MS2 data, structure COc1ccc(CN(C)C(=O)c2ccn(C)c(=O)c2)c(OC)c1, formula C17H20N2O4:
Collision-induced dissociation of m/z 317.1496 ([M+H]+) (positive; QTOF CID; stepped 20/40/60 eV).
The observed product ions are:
77.0385 11 C6H5+
78.0458 6 C6H6+
80.0491 3 C5H6N+
91.0545 25 C7H7+
106.0417 3 C7H6O+
108.0446 3 C6H6NO+
109.0527 11 C6H7NO+
121.0652 56 C8H9O+
136.0398 11 C7H6NO2+
151.0757 100 C9H11O2+
165.0659 8 C8H9N2O2+
179.0818 8 C9H11N2O2+
180.1026 2 C10H14NO2+
317.1499 39 C17H21N2O4+
Collision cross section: 172.2
